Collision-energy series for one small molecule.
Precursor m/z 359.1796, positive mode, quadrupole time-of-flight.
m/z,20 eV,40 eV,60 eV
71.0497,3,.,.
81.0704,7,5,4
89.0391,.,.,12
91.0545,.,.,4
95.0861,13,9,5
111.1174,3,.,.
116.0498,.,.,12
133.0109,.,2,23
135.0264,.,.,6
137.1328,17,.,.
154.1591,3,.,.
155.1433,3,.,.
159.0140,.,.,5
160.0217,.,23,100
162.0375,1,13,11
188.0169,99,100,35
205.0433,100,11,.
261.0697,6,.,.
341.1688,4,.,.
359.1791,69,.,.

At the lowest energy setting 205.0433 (C10H9N2OS+) is the base peak; at the highest, 160.0217 (C9H6NS+) is.
Question: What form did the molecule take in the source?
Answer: [M+H]+
Question: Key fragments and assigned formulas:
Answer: 205.0433 C10H9N2OS+, 188.0169 C10H6NOS+, 162.0375 C9H8NS+, 160.0217 C9H6NS+, 137.1328 C10H17+, 116.0498 C8H6N+, 95.0861 C7H11+, 89.0391 C7H5+
Question: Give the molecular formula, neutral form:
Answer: C20H26N2O2S
Question: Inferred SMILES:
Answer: CCC(CC)C1CC(NC(=O)c2ccc(-c3cscn3)cc2)CCO1
